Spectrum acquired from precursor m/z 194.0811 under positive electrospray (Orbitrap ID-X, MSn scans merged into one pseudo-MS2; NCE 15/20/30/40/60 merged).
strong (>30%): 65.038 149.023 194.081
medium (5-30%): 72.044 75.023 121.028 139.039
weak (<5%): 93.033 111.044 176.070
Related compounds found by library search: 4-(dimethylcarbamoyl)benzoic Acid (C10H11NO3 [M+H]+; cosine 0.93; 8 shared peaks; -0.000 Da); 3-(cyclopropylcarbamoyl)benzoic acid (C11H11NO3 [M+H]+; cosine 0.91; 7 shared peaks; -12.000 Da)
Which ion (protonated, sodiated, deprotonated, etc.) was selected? [M+H]+
Anyone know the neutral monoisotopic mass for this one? 193.0739
Candidate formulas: C10H11NO3 (-0.4 ppm), C8H13F2NS (+0.8 ppm), C5H12ClN5O (+4.1 ppm)
Which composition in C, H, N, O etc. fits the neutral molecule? C10H11NO3
Key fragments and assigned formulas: 176.070 C10H10NO2+, 149.023 C8H5O3+, 121.028 C7H5O2+, 75.023 C6H3+, 72.044 C3H6NO+
Proposed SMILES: CN(C)C(=O)c1cccc(C(=O)O)c1
